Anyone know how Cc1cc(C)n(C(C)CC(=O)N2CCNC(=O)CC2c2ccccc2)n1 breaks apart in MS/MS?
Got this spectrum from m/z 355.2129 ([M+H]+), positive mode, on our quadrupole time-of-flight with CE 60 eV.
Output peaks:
5 to 30%: m/z 77.040,87.056,105.071,112.077,123.092
over 30%: m/z 97.077,103.055,131.050
Collision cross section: 182.1
